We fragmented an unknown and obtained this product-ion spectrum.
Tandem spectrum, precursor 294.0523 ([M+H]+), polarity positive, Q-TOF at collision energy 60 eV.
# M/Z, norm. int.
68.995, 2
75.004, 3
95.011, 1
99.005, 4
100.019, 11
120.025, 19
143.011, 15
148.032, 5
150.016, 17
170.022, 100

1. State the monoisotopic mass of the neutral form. 293.0446
2. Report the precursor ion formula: C10H11F3N3O2S+
3. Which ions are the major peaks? 170.022 C8H3F3N+; 143.011 C7H2F3+
4. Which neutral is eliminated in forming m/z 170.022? C2H8N2O2S
5. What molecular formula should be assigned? C10H10F3N3O2S
6. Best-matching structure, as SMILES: N#Cc1ccc(S(=O)(=O)NCCN)cc1C(F)(F)F
